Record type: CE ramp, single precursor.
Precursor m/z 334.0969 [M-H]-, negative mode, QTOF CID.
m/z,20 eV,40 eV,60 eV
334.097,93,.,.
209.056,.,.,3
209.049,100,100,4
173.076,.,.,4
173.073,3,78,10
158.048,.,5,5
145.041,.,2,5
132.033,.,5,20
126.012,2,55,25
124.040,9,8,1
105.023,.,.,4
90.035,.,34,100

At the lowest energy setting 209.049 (C10H10ClN2O-) is the base peak; at the highest, 90.035 (C6H4N-) is.
Deduce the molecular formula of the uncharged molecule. C16H18ClN3O3
Report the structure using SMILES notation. O=C(CNC(=O)C1CC1)Nc1ccc(C(=O)NC2CC2)c(Cl)c1
Substance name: 2-chloro-N-cyclopropyl-4-[2-(cyclopropylformamido)acetamido]benzamide
